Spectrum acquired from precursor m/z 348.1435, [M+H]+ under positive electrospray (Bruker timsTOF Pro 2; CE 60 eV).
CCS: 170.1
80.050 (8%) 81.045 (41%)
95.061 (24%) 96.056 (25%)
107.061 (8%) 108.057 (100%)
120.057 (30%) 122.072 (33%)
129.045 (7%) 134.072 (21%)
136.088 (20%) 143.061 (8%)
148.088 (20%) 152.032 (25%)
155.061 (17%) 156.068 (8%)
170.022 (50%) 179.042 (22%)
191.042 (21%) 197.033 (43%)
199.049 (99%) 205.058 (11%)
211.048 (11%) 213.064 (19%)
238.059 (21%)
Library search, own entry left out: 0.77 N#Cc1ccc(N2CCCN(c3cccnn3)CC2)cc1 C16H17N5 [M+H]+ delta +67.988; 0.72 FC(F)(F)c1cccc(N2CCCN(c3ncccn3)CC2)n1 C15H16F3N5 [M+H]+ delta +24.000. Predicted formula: C17H16F3N5. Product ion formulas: 199.049 C9H6F3N2+, 197.033 C9H4F3N2+, 170.022 C8H3F3N+, 108.057 C5H6N3+, 81.045 C4H5N2+. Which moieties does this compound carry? aniline nitrogen, nitrile, benzene ring, trifluoromethyl. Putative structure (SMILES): N#Cc1ccc(N2CCCN(c3cccnn3)CC2)cc1C(F)(F)F. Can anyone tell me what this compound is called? 4-[4-(pyridazin-3-yl)-1,4-diazepan-1-yl]-2-(trifluoromethyl)benzonitrile.
